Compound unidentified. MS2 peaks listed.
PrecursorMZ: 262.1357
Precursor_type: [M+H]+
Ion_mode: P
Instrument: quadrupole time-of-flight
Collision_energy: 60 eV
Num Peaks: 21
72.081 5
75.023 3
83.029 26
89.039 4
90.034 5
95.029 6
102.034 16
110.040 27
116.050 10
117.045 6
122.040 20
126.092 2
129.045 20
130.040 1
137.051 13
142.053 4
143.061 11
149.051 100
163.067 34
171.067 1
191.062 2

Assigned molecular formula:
C14H16FN3O
Structure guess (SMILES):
O=C(CCc1nc2c(F)cccc2[nH]1)N1CCCC1
